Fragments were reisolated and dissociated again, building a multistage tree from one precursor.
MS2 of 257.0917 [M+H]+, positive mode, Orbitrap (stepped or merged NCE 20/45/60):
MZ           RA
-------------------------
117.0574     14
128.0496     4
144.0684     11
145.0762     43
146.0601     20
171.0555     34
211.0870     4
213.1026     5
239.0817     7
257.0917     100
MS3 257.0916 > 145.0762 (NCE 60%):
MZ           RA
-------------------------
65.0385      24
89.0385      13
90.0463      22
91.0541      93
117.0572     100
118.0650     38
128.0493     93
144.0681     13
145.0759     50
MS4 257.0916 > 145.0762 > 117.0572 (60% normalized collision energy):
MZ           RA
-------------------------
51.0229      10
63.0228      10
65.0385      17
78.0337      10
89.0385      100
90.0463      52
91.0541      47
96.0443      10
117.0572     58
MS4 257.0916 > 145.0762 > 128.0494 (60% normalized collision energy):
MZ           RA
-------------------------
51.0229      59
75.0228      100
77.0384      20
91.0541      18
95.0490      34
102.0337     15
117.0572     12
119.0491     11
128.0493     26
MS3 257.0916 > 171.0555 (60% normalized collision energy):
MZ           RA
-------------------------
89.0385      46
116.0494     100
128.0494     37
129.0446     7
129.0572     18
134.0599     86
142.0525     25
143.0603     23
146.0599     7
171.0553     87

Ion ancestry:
C14H13N2O3+ -(C5H4O3)-> C9H9N2+ -(CH2N)-> C8H7N+
C14H13N2O3+ -(C5H4O3)-> C9H9N2+ -(H3N)-> C9H6N+
C14H13N2O3+ -(C4H6O2)-> C10H7N2O+
Give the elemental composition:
C14H12N2O3
Annotation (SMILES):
O=C(O)C1CC1C(=O)Nc1ccc2ncccc2c1
